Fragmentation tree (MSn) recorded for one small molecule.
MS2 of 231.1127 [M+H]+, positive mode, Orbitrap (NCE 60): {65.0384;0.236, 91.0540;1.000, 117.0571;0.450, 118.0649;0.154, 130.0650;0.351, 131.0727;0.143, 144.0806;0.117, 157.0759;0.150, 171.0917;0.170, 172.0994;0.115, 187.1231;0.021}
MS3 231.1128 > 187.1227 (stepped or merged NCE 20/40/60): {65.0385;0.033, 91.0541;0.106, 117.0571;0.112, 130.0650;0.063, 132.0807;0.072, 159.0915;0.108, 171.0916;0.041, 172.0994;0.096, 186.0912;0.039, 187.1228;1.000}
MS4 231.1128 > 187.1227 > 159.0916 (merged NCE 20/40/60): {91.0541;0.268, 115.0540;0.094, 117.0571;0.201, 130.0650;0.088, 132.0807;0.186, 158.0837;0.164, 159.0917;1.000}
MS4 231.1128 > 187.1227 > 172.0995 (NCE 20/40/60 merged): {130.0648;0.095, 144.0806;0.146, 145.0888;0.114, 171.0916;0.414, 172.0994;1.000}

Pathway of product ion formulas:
C13H15N2O2+ -(CO2)-> C12H15N2+ -(C2H4)-> C10H11N2+
C13H15N2O2+ -(CO2)-> C12H15N2+ -(CH3)-> C11H12N2+
formula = C13H14N2O2
smiles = CCc1c(C(=O)O)cnn1-c1ccccc1C
